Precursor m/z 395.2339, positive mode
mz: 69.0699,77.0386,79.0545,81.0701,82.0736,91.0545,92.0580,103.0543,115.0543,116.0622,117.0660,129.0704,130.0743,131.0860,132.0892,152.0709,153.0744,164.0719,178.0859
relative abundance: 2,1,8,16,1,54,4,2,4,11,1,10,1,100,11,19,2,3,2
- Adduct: [M+H]+
- Monoisotopic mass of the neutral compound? 394.2256
- Possible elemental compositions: C24H30N2O3 (+2.5 ppm), C21H34N2O3S (-6.1 ppm), C16H29F3N6O2 (-9.6 ppm); 54 CHNOPSFCl formulas within 10 ppm
- What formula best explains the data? C24H30N2O3
- The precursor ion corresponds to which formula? C24H31N2O3+
- Which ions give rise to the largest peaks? 152.0709 C8H10NO2+; 131.0860 C10H11+; 116.0622 C9H8+; 91.0545 C7H7+; 81.0701 C6H9+
- Propose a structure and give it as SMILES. CC(C)CC(C(=O)NC1CCCc2ccccc21)N1C(=O)C2CC=CCC2C1=O
- Instrument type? Bruker timsTOF Pro 2
- Collision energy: 60 eV
- CCS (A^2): 197.3
